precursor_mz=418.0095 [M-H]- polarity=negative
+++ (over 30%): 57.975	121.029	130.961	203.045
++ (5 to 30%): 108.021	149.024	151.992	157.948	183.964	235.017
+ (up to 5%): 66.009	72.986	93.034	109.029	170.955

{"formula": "C18H14ClN3O3S2", "fragments": "121.029 C7H5O2-, 93.034 C6H5O-", "smiles": "O=C(Nc1nnc(SCc2ccccc2Cl)s1)C1COc2ccccc2O1", "instrument": "Orbitrap ID-X", "collision_energy": "NCE 60%"}
